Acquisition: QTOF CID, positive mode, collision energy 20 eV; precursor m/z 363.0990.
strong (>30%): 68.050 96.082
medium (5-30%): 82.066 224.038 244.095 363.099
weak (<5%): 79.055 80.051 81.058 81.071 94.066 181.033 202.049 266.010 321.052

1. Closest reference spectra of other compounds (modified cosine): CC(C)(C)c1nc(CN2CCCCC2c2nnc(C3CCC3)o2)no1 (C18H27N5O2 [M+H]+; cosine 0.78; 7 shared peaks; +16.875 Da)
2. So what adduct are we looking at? [M+H]+
3. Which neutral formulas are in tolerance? C15H17F3N2O3S (+1.5 ppm), C10H13ClF2N10O (-3.6 ppm), C14H20Cl2F4N2 (-6.2 ppm); 131 CHNOPSFCl formulas within 10 ppm
4. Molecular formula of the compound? C15H17F3N2O3S
5. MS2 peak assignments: 266.010 C9H7F3NO3S+, 224.038 C10H10NO3S+, 96.082 C6H10N+, 82.066 C5H8N+, 68.050 C4H6N+
6. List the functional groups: amide; sulfonamide; benzene ring; trifluoromethyl
7. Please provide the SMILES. S(=O)(=O)(c1ccc(C(=O)NCC(F)(F)F)cc1)N(CC=C)C1CC1
